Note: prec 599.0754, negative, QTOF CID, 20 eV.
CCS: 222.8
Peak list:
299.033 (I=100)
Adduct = [2M-H]-
Formula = C10H7F3N6S
